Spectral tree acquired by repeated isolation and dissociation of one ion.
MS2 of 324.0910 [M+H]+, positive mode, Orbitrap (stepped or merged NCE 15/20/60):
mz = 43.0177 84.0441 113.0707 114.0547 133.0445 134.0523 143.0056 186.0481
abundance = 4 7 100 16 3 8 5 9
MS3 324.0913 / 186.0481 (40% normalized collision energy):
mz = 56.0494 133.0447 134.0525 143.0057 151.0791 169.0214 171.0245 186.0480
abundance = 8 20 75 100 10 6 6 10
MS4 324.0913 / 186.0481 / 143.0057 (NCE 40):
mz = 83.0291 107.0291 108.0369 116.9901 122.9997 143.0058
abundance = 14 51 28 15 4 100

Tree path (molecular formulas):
C15H16ClFN3O2+, minus C6H6N2O2 gives C9H10ClFN+, minus C2H5N gives C7H5ClF+
Question: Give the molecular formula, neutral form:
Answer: C15H15ClFN3O2
Question: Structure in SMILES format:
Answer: Cc1cc(CNC(=O)NC2CC2c2ccc(Cl)c(F)c2)no1
